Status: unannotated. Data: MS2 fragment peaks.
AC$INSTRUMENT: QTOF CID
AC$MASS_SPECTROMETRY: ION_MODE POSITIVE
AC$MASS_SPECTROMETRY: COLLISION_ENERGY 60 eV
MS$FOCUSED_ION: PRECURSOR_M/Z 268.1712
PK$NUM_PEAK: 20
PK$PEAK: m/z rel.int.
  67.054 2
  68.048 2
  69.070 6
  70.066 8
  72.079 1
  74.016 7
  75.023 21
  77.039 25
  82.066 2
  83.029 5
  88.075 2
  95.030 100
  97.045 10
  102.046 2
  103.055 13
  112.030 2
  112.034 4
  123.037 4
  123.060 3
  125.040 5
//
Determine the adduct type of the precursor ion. [M+H]+. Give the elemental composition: C15H22FNO2. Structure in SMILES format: CC(C1CC1)N(C)CC(O)COc1ccc(F)cc1.
